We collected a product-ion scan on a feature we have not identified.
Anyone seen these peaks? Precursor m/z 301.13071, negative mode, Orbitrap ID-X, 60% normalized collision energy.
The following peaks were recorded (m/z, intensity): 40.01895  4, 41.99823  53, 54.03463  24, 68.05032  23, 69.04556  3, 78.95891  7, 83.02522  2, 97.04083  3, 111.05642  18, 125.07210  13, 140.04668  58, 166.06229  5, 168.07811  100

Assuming [M-H]-, subtracting the adduct gives 301.13071 + 1.0073 = 302.1380 Da for the neutral.
5 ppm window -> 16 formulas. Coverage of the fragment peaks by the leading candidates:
C15H18N4O3 +0.3 ppm, 98%
C9H24Cl2N6O -2.9 ppm, 52%
C10H19ClN8O +3.1 ppm, 98%
C12H19FN4O4 -3.5 ppm, 98%
C9H19N8O2P +3.7 ppm, 98%
Result: C15H18N4O3 (+0.3 ppm, RDBE 9). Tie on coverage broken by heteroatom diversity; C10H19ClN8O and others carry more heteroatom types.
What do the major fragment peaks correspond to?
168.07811 C7H10N3O2-, loss of C8H7NO
166.06229 C7H8N3O2-, loss of C8H9NO
140.04668 C5H6N3O2-, loss of C10H11NO
97.04083 C4H5N2O-, loss of C11H12N2O2
69.04556 C3H5N2-, loss of C12H12N2O3
54.03463 C3H4N-, loss of C12H13N3O3
41.99823 CNO-, loss of C14H17N3O2; cyanate
40.01895 C2H2N-, loss of C13H15N3O3
Cleavage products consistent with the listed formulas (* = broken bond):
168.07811 *N(CC)c1cc(=O)n(C)c(=O)[nH]1
166.06229 *N(CC)c1cc(=O)n(C)c(=O)[nH]1
140.04668 *N(*)c1cc(=O)n(C)c(=O)[nH]1
69.04556 *C=NN(*)CC
The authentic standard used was 4-methoxybenzaldehyde ethyl(1-methyl-2,6-dioxo-1,2,3,6-tetrahydropyrimidin-4-yl)hydrazone, C15H18N4O3, SMILES CCN(N=Cc1ccc(OC)cc1)c1cc(=O)n(C)c(=O)[nH]1.
